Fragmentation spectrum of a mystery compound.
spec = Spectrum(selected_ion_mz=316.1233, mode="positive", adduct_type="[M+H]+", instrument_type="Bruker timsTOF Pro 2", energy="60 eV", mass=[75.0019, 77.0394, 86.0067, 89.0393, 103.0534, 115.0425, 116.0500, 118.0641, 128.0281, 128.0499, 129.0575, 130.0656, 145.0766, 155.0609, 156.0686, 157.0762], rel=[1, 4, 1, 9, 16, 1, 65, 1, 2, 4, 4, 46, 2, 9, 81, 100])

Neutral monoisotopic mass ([M+H]+): 316.1233 - 1.0073 = 315.1160 Da
Formula: C15H17N5OS, +2.0 ppm, RDBE 10 (one of 43 candidates at 10 ppm).
Taking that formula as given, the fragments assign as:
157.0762 C10H9N2+, loss of C5H9N3OS
156.0686 C10H8N2+, loss of C5H10N3OS
155.0609 C10H7N2+, loss of C5H11N3OS
128.0499 C9H6N+, loss of C6H12N4OS
89.0393 C7H5+, loss of C8H13N5OS
77.0394 C6H5+, loss of C9H13N5OS; phenyl
Substructures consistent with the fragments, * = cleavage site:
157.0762 *Cc1ccccc1-c1ncc[nH]1
156.0686 *Cc1ccccc1-c1ncc[nH]1
155.0609 *Cc1ccccc1-c1ncc[nH]1
89.0393 *Cc1ccccc1*
Structure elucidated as COCCc1nsc(NCc2ccccc2-c2ncc[nH]2)n1; its formula is C15H17N5OS.
